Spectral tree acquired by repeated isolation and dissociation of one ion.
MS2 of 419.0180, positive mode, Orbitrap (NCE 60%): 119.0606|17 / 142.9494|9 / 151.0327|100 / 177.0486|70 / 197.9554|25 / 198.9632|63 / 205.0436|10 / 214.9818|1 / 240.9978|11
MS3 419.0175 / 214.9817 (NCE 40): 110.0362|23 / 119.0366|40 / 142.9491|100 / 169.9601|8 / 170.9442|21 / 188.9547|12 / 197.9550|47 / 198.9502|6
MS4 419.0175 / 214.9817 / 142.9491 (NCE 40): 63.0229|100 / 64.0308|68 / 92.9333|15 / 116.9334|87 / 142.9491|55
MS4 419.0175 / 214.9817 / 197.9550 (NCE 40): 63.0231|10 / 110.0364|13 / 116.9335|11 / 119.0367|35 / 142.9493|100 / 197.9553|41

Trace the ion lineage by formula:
C17H16BrN4O2S+, minus C10H8N2OS gives C7H8BrN2O+, minus C2H4N2O gives C5H4Br+
C17H16BrN4O2S+, minus C10H8N2OS gives C7H8BrN2O+, minus H3N gives C7H5BrNO+
- Which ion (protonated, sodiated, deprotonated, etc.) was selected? [M+H]+
- What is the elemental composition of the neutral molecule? C17H15BrN4O2S
- What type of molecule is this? Organoheterocyclic compounds / Benzimidazoles
- SMILES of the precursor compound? CC(Sc1nc2ccccc2[nH]1)C(=O)NN=Cc1cc(Br)ccc1O
- Chemical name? KH7
